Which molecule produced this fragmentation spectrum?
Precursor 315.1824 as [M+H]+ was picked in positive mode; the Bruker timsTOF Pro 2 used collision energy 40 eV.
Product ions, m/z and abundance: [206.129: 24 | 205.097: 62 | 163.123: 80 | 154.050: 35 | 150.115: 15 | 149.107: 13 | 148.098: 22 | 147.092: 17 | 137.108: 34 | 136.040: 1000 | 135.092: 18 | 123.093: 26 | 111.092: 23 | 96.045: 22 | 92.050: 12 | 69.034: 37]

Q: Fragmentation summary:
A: 205.097 C11H13N2O2+; 163.123 C10H15N2+; 136.040 C7H6NO2+
Q: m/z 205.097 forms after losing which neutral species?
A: C6H10N2
Q: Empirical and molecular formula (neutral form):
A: C17H22N4O2
Q: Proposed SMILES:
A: Cc1nn(C)c(C)c1C1CCCN1C(=O)c1cc(C2CC2)on1
